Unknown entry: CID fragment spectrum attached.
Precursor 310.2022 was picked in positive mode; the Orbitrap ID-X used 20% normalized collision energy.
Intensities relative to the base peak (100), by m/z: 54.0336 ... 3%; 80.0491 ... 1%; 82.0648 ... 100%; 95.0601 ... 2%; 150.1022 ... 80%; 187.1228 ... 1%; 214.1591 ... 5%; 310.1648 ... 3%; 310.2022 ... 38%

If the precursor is [M+H]+, then M = 310.2022 - 1.0073 = 309.1949 Da.
Got 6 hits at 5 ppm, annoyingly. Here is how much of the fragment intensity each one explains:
C10H27N7O2S +0.7 ppm, 54%
C18H23N5 -1.4 ppm, 100%
C17H27NO4 +3.0 ppm, 54%
m/z 150.1022 -> C8H12N3+ (from C18H23N5); no match within C17H27NO4.
On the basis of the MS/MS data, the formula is C18H23N5 (-1.4 ppm; 10 rings and double bonds).
With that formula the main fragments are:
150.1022 C8H12N3+, loss of C10H12N2
82.0648 C5H8N+, loss of C13H16N4
54.0336 C3H4N+, loss of C15H20N4
Explained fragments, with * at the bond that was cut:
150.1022 *C1CN(CCn2cccn2)C1
82.0648 *CCN1CC(*)C1
54.0336 *C1CN(*)C1
Candidate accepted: CC(C)c1nc2ccccc2n1C1CN(CCn2cccn2)C1, C18H23N5.
